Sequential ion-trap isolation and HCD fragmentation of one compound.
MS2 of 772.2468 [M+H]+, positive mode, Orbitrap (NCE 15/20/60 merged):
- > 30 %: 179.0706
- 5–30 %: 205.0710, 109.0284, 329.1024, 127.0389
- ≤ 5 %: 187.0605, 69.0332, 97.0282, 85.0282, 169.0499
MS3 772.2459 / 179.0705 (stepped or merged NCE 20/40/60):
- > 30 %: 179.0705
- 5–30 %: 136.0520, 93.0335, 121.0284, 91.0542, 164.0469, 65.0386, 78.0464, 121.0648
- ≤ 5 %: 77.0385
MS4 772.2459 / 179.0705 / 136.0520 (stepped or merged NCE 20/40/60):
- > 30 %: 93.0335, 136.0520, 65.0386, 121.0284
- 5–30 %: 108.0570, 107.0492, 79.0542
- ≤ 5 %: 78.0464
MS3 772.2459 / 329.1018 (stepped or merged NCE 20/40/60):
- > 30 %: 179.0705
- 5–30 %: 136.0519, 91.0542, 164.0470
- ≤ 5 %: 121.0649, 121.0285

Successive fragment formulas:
C37H42NO17+, minus C27H31NO14 gives C10H11O3+, minus C2H3O gives C8H8O2+
C37H42NO17+, minus C19H25NO11 gives C18H17O6+
Molecular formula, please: C37H41NO17. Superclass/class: Tannins / Hydrolyzable tannins. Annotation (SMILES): OC(=O)C(C)NC(=O)c1c(C)cc(OC(=O)c2c(C)cc(OC(=O)c3c(C)cc(OC)cc3OC)cc2OC2OC(CO)C(O)C(O)C2OC(C)=O)cc1O. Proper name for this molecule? Amidepsine H.
